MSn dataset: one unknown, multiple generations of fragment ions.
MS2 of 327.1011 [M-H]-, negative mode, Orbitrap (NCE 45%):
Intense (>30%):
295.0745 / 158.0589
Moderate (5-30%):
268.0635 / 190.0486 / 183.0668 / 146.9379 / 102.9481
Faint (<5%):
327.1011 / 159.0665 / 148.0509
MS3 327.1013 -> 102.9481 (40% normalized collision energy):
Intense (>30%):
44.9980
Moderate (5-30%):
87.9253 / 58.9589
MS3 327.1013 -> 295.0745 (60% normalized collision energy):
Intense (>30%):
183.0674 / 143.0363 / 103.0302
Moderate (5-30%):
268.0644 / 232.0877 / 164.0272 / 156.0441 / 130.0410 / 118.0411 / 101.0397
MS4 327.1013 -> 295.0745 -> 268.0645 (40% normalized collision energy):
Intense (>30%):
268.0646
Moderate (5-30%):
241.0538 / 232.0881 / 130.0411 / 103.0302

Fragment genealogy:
C17H16ClN4O- -(CH4O)-> C16H12ClN4- -(CHN)-> C15H11ClN3-
Candidate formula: C17H17ClN4O. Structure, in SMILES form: COC(C)(CNc1ncnc2cnccc12)c1cccc(Cl)c1.
